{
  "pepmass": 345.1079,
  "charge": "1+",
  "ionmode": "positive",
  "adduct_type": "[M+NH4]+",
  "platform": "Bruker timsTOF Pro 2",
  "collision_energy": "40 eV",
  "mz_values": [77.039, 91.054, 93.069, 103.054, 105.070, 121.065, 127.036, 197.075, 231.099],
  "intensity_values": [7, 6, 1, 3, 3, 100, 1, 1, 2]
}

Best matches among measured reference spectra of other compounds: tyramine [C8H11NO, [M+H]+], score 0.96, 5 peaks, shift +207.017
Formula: C15H15F2NO3S
Precursor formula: C15H19F2N2O3S+
Substructure-indicative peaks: 91.054 = benzyl/tropylium, 77.039 = phenyl
Resolved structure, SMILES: Cc1cc(F)c(S(=O)(=O)NCc2cccc(CO)c2)cc1F
